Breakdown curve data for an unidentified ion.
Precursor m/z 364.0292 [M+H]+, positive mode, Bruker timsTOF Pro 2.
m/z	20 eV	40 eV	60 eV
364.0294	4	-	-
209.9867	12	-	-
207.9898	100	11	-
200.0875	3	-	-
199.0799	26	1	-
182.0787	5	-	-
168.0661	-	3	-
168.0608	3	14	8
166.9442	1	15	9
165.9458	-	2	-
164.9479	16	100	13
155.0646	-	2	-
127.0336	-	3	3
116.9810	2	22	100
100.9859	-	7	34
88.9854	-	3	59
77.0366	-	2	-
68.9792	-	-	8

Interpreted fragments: 207.9898 C6H7FNO2S2+, 199.0799 C10H11F2NO+, 168.0608 C9H8F2N+, 164.9479 C4H2FO2S2+, 100.9859 C4H2FS+
Formula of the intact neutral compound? C14H12F3NO3S2
Compound: 3-(3,5-difluorophenyl)-4-[(3-fluorothiophen-2-yl)sulfonyl]morpholine
SMILES: O=S(=O)(c1sccc1F)N1CCOCC1c1cc(F)cc(F)c1
